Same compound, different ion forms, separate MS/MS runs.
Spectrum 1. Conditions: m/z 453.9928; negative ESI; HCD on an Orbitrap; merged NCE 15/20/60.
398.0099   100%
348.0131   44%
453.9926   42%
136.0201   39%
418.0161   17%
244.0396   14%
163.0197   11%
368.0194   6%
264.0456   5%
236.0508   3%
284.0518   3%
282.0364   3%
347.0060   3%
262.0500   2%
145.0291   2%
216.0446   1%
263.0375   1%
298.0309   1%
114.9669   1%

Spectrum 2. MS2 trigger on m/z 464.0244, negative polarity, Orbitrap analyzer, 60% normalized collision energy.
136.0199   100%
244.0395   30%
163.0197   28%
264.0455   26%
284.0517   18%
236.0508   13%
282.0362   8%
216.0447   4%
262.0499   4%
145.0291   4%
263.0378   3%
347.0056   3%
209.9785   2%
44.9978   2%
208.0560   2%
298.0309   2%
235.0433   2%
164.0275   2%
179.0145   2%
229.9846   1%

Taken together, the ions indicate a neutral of 419.0234 from 453.9928 as [M+Cl]-, 419.0262 from 464.0244 as [M+HCOO]-.
Q: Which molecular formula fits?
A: C17H10F5NO4S
Q: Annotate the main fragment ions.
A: from the [M+Cl]- precursor, 418.0161 C17H9F5NO4S-, 398.0099 C17H8F4NO4S-, 368.0194 C16H9F3NO4S-, 163.0197 C9H4FO2-, 136.0201 C7H3FNO-
Q: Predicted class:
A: Organic oxygen compounds > Organooxygen compounds > Ethers
Q: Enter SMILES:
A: N#Cc1cc(F)cc(Oc2ccc(S(=O)(=O)C(F)F)c3c2CC(F)(F)C3O)c1
Q: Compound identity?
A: (Rac)-PT2399
